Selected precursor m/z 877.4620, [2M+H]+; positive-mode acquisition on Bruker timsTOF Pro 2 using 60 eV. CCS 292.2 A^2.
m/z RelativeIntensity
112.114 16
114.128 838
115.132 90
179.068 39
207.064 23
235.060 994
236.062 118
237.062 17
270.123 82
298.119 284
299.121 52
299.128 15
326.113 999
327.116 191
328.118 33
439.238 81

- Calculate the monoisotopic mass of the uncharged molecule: 438.2267
- Proposed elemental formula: C24H30N4O4
- Write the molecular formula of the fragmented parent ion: C48H61N8O8+
- Structural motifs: amide, carbamate, benzene ring, piperidine
- Assigned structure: CC1CCCC(C)N1C(=O)Cn1nc2c(cc1=O)CN(C(=O)OCc1ccccc1)CC2
